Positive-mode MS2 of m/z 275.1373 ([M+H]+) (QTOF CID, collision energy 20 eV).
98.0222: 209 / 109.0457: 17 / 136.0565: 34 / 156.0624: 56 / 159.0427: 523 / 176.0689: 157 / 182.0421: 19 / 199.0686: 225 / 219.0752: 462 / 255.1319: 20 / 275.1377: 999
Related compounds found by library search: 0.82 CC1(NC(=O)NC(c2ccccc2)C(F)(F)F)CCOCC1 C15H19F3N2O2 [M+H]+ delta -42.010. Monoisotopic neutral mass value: 274.1293. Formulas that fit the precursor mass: C13H17F3N2O (+2.6 ppm), C11H22N4S2 (+5.2 ppm), C15H18N2O3 (-6.3 ppm), C16H16F2N2 (+6.8 ppm); 20 CHNOPSFCl formulas within 10 ppm. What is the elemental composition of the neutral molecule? C13H17F3N2O. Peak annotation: 219.0752 C9H10F3N2O+; 199.0686 C9H9F2N2O+; 176.0689 C8H9F3N+; 159.0427 C8H6F3+; 156.0624 C8H8F2N+; 98.0222 C2H3F3N+. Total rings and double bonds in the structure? 5. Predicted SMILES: CCC(C)NC(=O)NC(c1ccccc1)C(F)(F)F.
